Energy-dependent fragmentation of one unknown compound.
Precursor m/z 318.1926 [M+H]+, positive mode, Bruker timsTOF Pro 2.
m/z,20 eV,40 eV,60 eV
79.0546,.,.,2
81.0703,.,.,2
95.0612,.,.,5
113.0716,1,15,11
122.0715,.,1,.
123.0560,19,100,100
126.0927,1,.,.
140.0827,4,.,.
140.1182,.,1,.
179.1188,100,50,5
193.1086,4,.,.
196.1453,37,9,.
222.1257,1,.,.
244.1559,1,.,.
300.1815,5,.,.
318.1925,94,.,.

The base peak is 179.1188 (C10H15N2O+) when the collision energy is low and 123.0560 (C6H7N2O+) when it is high.
fragments	196.1453 C10H18N3O+; 179.1188 C10H15N2O+; 123.0560 C6H7N2O+; 113.0716 C5H9N2O+
formula	C16H23N5O2
smiles	CCc1nnc(CC2CCC(NC(=O)c3n[nH]c(C)c3C)C2)o1
